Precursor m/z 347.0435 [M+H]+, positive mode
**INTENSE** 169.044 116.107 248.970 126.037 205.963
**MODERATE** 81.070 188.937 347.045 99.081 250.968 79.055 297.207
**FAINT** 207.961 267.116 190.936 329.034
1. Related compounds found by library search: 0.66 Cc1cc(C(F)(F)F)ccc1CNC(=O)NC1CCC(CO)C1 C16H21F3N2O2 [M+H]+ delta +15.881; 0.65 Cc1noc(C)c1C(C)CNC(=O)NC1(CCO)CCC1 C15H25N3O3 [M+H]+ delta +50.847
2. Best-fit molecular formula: C13H19BrN2O2S
3. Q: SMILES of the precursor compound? OCCC1(NC(=O)NCCc2ccc(Br)s2)CCC1
4. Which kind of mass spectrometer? Bruker timsTOF Pro 2
5. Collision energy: 20 eV
6. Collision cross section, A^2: 164.9
